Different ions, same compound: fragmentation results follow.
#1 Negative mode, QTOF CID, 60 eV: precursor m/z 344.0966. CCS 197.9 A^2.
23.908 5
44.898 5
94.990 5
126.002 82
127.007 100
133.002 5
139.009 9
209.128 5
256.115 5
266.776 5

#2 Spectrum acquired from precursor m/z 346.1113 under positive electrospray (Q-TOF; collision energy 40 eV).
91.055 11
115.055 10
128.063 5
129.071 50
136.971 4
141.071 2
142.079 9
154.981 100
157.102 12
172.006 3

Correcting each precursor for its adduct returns 345.1039 from 344.0966 as [M-H]-; 345.1040 from 346.1113 as [M+H]+.
formula	C18H19NO4S
fragments	from the [M-H]- precursor, 256.115 C16H18NS-, 133.002 C7H3NS-, 126.002 C5H4NOS-
smiles	O=C(O)c1csc(C(=O)NCC2(CO)CCC2c2ccccc2)c1
